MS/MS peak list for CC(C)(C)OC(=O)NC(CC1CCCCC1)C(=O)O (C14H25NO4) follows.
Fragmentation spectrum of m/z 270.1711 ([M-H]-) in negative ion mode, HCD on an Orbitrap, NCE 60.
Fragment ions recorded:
MAJOR [> 30 %]: 41.998 [CNO-]	122.097 [C8H12N-]. MODERATE [5–30 %]: 153.091 [C9H13O2-]. MINOR [≤ 5 %]: 120.081 [C8H10N-]	166.086 [C9H12NO2-].
